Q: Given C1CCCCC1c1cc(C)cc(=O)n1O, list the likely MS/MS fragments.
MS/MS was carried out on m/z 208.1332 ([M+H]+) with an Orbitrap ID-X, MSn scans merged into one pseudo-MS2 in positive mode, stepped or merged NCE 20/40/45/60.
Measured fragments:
[53.0384,14]
[55.0540,12]
[79.0539,4]
[80.0492,5]
[81.0696,7]
[91.0542,6]
[94.0650,7]
[117.0573,4]
[123.0677,5]
[136.0756,16]
[162.0913,6]
[208.1333,100]
